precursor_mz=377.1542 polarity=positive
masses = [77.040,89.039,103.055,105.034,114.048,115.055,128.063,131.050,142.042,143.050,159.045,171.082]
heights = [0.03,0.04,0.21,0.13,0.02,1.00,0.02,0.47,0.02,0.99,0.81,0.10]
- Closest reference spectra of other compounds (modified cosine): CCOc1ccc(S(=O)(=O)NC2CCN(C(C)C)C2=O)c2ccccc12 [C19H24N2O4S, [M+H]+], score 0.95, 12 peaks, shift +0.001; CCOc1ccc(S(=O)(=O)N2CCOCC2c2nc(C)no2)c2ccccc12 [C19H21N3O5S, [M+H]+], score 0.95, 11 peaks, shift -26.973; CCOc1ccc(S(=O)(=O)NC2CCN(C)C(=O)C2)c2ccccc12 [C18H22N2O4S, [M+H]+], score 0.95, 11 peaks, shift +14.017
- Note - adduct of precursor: [M+H]+
- Which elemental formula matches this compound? C19H24N2O4S
- RDBE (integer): 9
- Identify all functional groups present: amide; sulfonamide; benzene ring; pyrrolidine
- Predicted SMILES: CCOc1ccc(S(=O)(=O)NC2CCN(C(=O)CC)C2)c2ccccc12
- Which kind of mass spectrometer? Bruker timsTOF Pro 2
- Which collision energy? 60 eV
